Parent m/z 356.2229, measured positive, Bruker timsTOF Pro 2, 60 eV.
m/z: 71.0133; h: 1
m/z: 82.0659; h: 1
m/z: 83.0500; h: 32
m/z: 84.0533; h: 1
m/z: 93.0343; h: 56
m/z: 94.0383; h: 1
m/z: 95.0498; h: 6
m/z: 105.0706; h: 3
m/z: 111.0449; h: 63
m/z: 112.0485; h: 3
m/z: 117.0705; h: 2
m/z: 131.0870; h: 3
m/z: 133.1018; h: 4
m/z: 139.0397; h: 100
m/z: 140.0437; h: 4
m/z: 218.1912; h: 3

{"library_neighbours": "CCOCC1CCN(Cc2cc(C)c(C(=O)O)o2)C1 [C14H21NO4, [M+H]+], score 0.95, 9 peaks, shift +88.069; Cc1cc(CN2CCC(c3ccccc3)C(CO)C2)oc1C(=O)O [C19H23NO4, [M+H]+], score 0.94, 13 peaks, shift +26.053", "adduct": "[M+H]+", "neutral_mass": "355.2147", "formula": "C22H29NO3", "precursor_ion": "C22H30NO3+", "fragments": "139.0397 C7H7O3+; 133.1018 C10H13+; 111.0449 C6H7O2+; 95.0498 C6H7O+; 93.0343 C6H5O+; 83.0500 C5H7O+", "groups": "carboxylic acid; tertiary amine; benzene ring; piperidine; furan", "smiles": "Cc1cc(CN2CCC(Cc3ccc(C(C)C)cc3)CC2)oc1C(=O)O"}
